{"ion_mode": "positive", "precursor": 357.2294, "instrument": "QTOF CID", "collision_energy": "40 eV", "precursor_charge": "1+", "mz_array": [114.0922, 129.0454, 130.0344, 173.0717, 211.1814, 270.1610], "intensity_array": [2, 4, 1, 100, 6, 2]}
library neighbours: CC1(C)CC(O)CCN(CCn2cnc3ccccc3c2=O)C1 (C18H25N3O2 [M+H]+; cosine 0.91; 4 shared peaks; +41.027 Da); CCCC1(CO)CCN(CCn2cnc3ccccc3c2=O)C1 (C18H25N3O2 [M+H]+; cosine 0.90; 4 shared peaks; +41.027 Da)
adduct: [M+H]+
neutral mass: 356.2212
formula: C20H28N4O2
fragments: 211.1814 C12H23N2O+; 173.0717 C10H9N2O+; 129.0454 C8H5N2+
smiles: O=c1c2ccccc2ncn1CCN1CCCCC1CN1CCOCC1
name: 3-(2-{2-[(morpholin-4-yl)methyl]piperidin-1-yl}ethyl)-3,4-dihydroquinazolin-4-one
